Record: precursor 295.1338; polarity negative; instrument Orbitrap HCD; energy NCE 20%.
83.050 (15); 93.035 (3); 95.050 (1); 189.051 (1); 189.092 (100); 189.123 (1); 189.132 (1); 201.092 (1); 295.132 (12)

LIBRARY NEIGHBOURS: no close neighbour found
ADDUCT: [M-H]-
NEUTRAL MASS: 296.1412
CANDIDATE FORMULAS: C19H20O3 (-0.6 ppm), C14H23F3OS (-3.7 ppm), C14H29ClS2 (+3.9 ppm); 16 CHNOPSFCl formulas within 5 ppm
FORMULA: C19H20O3
NP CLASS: Shikimates and Phenylpropanoids; Diarylheptanoids; Linear diarylheptanoids
SMILES: O=C(C=CCCc1ccc(O)cc1)CCc1ccc(O)cc1
NAME: Platyphyllenone
MAIN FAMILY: Betulaceae
